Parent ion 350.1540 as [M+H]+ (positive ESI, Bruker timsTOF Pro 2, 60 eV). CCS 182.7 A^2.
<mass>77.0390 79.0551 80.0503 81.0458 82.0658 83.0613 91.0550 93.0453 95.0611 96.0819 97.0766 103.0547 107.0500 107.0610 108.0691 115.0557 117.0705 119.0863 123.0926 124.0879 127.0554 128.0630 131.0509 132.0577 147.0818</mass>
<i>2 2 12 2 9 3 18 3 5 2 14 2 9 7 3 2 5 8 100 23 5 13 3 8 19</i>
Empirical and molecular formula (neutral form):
C17H23N3O3S
Candidate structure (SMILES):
Cc1nn(C)cc1C(C)NS(=O)(=O)CCc1ccc2c(c1)CCO2
